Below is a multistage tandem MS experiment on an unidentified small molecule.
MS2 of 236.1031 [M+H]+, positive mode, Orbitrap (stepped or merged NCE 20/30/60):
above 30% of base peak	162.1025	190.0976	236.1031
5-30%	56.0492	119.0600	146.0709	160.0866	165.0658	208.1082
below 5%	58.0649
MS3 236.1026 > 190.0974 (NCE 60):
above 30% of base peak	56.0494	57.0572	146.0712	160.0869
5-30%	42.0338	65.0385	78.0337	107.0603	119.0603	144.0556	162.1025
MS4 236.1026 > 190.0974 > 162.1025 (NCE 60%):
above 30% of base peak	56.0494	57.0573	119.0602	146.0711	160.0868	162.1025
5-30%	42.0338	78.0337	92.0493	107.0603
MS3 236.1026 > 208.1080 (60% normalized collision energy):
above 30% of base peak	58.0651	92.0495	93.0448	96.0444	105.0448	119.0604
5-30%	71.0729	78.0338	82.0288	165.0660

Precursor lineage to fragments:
C11H14N3O3+ -(CH2O2)-> C10H12N3O+ -(CO)-> C9H12N3+
C11H14N3O3+ -(CO)-> C10H14N3O2+
{"formula": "C11H13N3O3", "smiles": "CN1CCN(c2cccc(C(=O)O)n2)CC1=O"}
